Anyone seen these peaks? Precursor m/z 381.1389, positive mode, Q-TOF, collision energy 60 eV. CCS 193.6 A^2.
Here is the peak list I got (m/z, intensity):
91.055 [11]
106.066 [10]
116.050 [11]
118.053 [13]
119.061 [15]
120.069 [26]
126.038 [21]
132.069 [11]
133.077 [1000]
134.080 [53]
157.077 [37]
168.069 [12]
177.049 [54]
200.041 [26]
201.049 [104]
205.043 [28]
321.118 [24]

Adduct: [M+H]+
Formula: C20H20N4O2S
Precursor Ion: C20H21N4O2S+
Rdbe: 13
Groups: amide; benzene ring; thiazole
Smiles: CC(=O)N1CCc2cccc(NC(=O)c3csc(-c4ccc(C)n4C)n3)c21
